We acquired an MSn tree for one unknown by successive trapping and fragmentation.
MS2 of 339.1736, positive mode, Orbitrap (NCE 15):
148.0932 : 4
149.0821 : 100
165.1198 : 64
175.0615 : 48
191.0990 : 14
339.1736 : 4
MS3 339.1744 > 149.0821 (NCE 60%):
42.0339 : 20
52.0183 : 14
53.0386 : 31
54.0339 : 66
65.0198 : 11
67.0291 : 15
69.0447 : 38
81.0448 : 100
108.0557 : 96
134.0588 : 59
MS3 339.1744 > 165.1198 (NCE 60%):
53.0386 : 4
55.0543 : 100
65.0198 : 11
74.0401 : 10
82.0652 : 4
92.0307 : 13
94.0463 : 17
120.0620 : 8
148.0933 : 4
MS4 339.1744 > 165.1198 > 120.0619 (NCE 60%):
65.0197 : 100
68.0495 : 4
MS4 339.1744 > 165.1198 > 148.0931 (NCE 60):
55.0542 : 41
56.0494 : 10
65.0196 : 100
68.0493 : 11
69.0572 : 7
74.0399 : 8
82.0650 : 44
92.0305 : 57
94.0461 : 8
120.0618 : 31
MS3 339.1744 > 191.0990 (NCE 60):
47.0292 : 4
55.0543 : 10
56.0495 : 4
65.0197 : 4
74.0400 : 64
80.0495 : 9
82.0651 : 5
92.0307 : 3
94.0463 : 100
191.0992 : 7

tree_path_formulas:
C15H21F2N6O+ -(C8H12F2N2O)-> C7H9N4+
C15H21F2N6O+ -(C8H6N4O)-> C7H15F2N2+ -(C2H7N)-> C5H8F2N+
C15H21F2N6O+ -(C8H6N4O)-> C7H15F2N2+ -(H3N)-> C7H12F2N+
C15H21F2N6O+ -(C7H8N4)-> C8H13F2N2O+
ADDUCT	[M+H]+
FORMULA	C15H20F2N6O
SMILES	Cc1cc2nccc(NC(=O)NC3CCN(CC(F)F)CC3)n2n1
